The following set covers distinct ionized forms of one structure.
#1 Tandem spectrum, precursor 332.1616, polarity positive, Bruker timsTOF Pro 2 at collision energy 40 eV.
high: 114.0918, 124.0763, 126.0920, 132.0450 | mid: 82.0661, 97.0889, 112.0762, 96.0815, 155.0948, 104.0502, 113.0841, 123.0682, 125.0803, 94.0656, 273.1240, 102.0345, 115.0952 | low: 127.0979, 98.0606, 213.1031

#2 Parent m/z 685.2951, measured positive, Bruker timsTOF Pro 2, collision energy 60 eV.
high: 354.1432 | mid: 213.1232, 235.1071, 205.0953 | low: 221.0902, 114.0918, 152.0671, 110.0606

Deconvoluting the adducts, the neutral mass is 331.1543 from 332.1616 as [M+H]+, 331.1529 from 685.2951 as [2M+Na]+.
1. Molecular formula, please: C17H21N3O4
2. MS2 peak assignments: from the [M+H]+ precursor, 132.0450 C8H6NO+; 126.0920 C7H12NO+; 124.0763 C7H10NO+; 114.0918 C6H12NO+; 82.0661 C5H8N+
3. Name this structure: 1-[2-(2-cyanophenoxy)acetyl]-2-(methoxymethyl)-N-methylpyrrolidine-2-carboxamide
4. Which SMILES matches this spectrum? CNC(=O)C1(COC)CCCN1C(=O)COc1ccccc1C#N
